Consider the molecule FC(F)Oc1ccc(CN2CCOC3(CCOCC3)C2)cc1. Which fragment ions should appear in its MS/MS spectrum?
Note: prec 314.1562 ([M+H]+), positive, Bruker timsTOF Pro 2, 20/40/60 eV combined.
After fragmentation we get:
# high (above 30% of base peak)
107.0497,157.0465 [C8H7F2O+],314.1572 [C16H22F2NO3+]
# mid (5-30%)
77.0395
